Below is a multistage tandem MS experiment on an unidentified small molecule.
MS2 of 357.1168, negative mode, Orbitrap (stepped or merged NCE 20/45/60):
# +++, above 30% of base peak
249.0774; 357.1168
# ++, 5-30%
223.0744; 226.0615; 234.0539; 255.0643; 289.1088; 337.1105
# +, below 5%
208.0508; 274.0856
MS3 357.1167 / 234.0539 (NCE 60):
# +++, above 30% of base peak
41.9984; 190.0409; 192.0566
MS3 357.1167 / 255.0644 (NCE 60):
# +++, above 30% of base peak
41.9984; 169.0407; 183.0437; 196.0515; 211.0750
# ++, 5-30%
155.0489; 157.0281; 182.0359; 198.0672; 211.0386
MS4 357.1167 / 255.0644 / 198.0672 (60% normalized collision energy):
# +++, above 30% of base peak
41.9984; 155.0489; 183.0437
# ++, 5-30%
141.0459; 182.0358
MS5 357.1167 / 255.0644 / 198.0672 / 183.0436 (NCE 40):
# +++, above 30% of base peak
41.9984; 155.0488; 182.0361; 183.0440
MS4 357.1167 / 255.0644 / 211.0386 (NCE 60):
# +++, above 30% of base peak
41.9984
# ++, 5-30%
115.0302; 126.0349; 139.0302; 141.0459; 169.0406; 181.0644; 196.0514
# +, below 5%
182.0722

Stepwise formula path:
C18H15F2N4O2-, minus C5H9F2O gives C13H6N4O-
Adduct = [M-H]-
Formula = C18H16F2N4O2
Smiles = Cn1c(=O)[nH]c2ncc(-c3cccc(C(=O)NC4(C(F)F)CC4)c3)cc21
